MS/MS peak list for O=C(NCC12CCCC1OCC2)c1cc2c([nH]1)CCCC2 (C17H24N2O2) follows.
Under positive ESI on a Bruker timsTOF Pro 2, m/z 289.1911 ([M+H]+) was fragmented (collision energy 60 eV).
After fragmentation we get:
> 30 %: 148.0763 [C9H10NO+]
5–30 %: 120.0816 [C8H10N+] / 118.0658 [C8H8N+] / 93.0706 [C7H9+] / 91.0552 [C7H7+] / 79.0551 [C6H7+] / 77.0396 [C6H5+]
≤ 5 %: 103.0549 [C8H7+] / 92.0502 [C6H6N+] / 80.0502 [C5H6N+]
